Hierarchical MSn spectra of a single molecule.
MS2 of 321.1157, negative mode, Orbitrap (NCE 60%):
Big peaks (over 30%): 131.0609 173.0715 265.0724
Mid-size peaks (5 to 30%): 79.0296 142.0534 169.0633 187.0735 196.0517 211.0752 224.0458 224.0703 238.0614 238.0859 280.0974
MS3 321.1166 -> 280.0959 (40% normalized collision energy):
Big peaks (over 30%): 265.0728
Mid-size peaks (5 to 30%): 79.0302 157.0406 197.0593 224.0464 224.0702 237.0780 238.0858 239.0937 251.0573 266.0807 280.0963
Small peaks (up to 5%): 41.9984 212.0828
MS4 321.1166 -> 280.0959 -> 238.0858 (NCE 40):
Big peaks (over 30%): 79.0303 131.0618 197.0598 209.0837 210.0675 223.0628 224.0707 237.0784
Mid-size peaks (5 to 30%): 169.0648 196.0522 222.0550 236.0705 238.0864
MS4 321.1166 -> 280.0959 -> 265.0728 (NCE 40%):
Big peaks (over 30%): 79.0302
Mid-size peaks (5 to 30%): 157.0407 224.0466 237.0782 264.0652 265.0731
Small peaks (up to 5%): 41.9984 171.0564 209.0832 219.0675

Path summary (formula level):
C15H15F2N4O2- -(F2H3)-> C15H12N4O2- -(C2H2O)-> C13H10N4O-
C15H15F2N4O2- -(F2H3)-> C15H12N4O2- -(CH3)-> C14H9N4O2-
adduct	[M-H]-
formula	C15H16F2N4O2
smiles	CC(=O)Nc1cc(C(=O)Nc2cnn(C)c2C(F)F)ccc1C
